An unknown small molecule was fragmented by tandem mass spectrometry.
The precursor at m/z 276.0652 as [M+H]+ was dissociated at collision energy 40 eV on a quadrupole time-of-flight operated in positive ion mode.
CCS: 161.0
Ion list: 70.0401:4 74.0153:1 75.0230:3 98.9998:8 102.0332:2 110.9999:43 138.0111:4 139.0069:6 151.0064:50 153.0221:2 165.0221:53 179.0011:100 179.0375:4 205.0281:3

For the [M+H]+ case the neutral comes to 276.0652 - 1.0073 = 275.0579 Da.
Against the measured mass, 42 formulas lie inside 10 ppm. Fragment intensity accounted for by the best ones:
C7H7F2N7O3 +0.3 ppm, 100%
C9H13N3O5S +1.2 ppm, 100%
C12H10ClN5O +1.9 ppm, 100%
C11H10N5O2P +2.6 ppm, 100%
The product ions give C12H10ClN5O and C7H7F2N7O3 the same support; formula: C12H10ClN5O (+1.9 ppm, RDBE 10).
Identify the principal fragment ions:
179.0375 C9H8ClN2+, loss of C3H3N3O
179.0011 C8H4ClN2O+, loss of C4H7N3
165.0221 C8H6ClN2+, loss of C4H5N3O
151.0064 C7H4ClN2+, loss of C5H7N3O
110.9999 C6H4Cl+, loss of C6H7N5O
70.0401 C2H4N3+, loss of C10H7ClN2O
Portions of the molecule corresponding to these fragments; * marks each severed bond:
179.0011 *c1nc(-c2ccccc2Cl)no1
110.9999 *c1ccccc1Cl
70.0401 *n1cncn1
Annotation: Clc1ccccc1-c1noc(CCn2cncn2)n1, C12H10ClN5O
